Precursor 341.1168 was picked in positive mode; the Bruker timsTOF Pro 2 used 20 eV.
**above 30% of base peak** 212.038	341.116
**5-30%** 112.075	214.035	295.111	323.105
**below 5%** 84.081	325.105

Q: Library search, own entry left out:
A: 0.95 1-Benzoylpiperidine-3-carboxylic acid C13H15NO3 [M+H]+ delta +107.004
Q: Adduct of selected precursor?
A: [M+H]+
Q: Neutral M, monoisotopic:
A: 340.1093
Q: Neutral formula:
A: C15H20N2O5S
Q: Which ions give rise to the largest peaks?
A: 323.105 C15H19N2O4S+; 295.111 C14H19N2O3S+; 212.038 C9H10NO3S+
Q: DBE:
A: 7
Q: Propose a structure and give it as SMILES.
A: Cc1ccc(C(=O)N2CCCC(C(=O)O)C2)cc1NS(C)(=O)=O
